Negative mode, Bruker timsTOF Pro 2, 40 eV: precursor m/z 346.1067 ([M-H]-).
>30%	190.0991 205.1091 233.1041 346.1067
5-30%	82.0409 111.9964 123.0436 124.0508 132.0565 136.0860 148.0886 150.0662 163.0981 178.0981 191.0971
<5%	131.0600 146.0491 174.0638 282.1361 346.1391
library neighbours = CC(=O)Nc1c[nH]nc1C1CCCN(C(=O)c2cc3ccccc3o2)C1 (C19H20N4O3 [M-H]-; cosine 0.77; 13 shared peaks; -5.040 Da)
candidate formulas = C22H18FNS (-1.2 ppm), C16H18ClN5O2 (-2.7 ppm), C9H17F4N7OS (-3.4 ppm), C11H21ClF3N5S (-5.3 ppm), C19H22ClNOS (+8.4 ppm); 77 CHNOPSFCl formulas within 10 ppm
formula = C16H18ClN5O2
fragments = 233.1041 C11H13N4O2-, 205.1091 C10H13N4O-, 190.0991 C10H12N3O-, 178.0981 C9H12N3O-, 150.0662 C7H8N3O-
smiles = CC(=O)Nc1c[nH]nc1C1CCCN(C(=O)c2ccncc2Cl)C1
name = N-{3-[1-(3-chloropyridine-4-carbonyl)piperidin-3-yl]-1H-pyrazol-4-yl}acetamide
